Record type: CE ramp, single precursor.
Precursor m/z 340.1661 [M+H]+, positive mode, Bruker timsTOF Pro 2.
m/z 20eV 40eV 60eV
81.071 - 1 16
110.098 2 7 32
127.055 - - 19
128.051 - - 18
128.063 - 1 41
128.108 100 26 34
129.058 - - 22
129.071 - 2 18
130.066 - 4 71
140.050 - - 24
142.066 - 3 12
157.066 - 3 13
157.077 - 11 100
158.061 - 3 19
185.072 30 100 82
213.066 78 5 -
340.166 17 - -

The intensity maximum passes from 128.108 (C7H14NO+) at low energy to 157.077 (C10H9N2+) at high energy.
{"formula": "C19H21N3O3", "smiles": "O=C(Cn1nc(-c2ccccc2)ccc1=O)N1CC2CCC(O)C2C1", "name": "2-(2-{4-hydroxy-octahydrocyclopenta[c]pyrrol-2-yl}-2-oxoethyl)-6-phenyl-2,3-dihydropyridazin-3-one"}
